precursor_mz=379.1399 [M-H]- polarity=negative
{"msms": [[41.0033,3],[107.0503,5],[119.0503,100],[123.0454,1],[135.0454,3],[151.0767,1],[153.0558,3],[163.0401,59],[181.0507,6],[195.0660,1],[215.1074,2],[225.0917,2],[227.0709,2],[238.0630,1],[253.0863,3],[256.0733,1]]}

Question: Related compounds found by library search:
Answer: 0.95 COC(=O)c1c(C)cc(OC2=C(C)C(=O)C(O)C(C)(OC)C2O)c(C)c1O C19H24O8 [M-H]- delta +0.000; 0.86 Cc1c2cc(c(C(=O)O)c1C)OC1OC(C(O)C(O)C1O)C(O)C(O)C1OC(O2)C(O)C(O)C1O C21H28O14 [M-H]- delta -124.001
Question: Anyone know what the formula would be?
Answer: C19H24O8
Question: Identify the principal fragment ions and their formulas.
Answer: 181.0507 C9H9O4-, 163.0401 C9H7O3-, 119.0503 C8H7O-, 107.0503 C7H7O-
Question: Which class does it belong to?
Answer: Benzoic acids and derivatives
Question: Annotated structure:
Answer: Cc1c(O)cc(C)c(C(=O)OC)c1OC1C(=O)C(C)=C(O)C(O)C1(C)OC
Question: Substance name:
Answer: methyl 2-(4,5-dihydroxy-6-methoxy-3,6-dimethyl-2-oxocyclohex-3-en-1-yl)oxy-4-hydroxy-3,6-dimethylbenzoate
Question: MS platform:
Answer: Orbitrap ID-X
Question: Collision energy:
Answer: 60% (normalized)
